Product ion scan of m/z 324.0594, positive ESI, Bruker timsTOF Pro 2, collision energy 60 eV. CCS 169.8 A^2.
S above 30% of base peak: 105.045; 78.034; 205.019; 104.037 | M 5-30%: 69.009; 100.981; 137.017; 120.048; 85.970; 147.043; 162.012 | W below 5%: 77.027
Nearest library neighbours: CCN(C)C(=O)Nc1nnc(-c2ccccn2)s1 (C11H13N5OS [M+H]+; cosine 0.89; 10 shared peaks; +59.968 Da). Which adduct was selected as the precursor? [M+H]+. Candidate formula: C12H13N5O2S2. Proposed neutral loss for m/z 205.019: C4H9NOS. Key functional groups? urea, pyridine. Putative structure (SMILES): O=C(Nc1nnc(-c2ccccn2)s1)N1CCS(=O)CC1. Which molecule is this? 1-oxo-N-[5-(pyridin-2-yl)-1,3,4-thiadiazol-2-yl]-1lambda4-thiomorpholine-4-carboxamide.
